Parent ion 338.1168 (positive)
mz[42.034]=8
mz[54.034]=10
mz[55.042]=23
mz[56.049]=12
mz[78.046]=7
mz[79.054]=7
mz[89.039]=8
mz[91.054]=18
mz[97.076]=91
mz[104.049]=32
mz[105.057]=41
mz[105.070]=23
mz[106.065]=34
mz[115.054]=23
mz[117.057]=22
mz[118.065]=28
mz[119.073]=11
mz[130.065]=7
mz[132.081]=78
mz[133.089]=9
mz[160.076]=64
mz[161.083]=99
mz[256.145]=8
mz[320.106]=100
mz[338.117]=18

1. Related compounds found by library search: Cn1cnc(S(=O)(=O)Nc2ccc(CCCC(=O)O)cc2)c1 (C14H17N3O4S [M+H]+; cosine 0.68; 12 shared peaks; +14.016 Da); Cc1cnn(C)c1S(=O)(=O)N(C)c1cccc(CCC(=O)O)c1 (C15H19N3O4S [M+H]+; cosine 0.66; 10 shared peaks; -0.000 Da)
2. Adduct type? [M+H]+
3. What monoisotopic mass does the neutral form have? 337.1096
4. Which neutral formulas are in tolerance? C15H19N3O4S (-0.3 ppm), C14H21ClFNO5 (+0.9 ppm), C10H20ClN7O2S (+2.2 ppm), C12H20FN3O5S (-3.7 ppm), C16H20FN3S2 (+3.7 ppm); 36 CHNOPSFCl formulas within 5 ppm
5. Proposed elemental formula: C15H19N3O4S
6. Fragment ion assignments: 320.106 C15H18N3O3S+, 161.083 C10H11NO+, 160.076 C10H10NO+, 132.081 C9H10N+, 106.065 C7H8N+, 105.057 C7H7N+, 104.049 C7H6N+, 97.076 C5H9N2+
7. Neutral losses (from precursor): H2O (water) to 320.106
8. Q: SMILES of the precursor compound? Cc1cnn(C)c1S(=O)(=O)Nc1ccc(CCCC(=O)O)cc1
9. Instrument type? Orbitrap ID-X, MSn scans merged into one pseudo-MS2
10. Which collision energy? stepped or merged NCE 20/30/40/60
